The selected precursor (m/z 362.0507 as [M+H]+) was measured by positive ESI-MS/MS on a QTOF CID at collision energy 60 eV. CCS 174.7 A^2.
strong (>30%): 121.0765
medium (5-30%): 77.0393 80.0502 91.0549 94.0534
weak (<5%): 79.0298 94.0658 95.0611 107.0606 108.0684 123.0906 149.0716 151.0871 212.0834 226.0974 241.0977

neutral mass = 361.0426
precursor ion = C16H17BrN3O2+
fragments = 149.0716 C8H9N2O+; 121.0765 C7H9N2+; 94.0534 C5H6N2+; 91.0549 C7H7+; 77.0393 C6H5+
diagnostic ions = 77.0393 = phenyl
formula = C16H16BrN3O2
rdbe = 10
groups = amide; benzene ring; aryl bromide
smiles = CCc1nnc(C)cc1C(=O)N1CCOc2c(Br)cccc21
name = 8-bromo-4-(3-ethyl-6-methylpyridazine-4-carbonyl)-3,4-dihydro-2H-1,4-benzoxazine
